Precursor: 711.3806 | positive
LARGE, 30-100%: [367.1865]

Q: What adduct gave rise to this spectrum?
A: [2M+Na]+
Q: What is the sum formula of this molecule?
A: C17H24N6O2
Q: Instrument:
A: Bruker timsTOF Pro 2
Q: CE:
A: stepped 20/40/60 eV
Q: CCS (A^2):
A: 264.2
